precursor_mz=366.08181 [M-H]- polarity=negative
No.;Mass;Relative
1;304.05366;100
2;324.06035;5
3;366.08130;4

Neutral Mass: 367.0903
Formula: C18H14FN5OS
Precursor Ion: C18H13FN5OS-
Class: Benzene and substituted derivatives / Anilides
Name: Atabecestat
Smiles: CC1(c2cc(NC(=O)c3ccc(C#N)cn3)ccc2F)C=CSC(N)=N1
Instrument: Orbitrap ID-X
Collision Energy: NCE 20%
